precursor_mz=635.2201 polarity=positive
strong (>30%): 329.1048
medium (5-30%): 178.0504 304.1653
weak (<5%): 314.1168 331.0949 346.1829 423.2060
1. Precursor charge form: [2M+Na]+
2. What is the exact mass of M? 306.1150
3. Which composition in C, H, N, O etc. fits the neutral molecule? C14H18N4O2S
4. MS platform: Bruker timsTOF Pro 2
5. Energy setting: stepped 20/40/60 eV
6. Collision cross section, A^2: 253.4
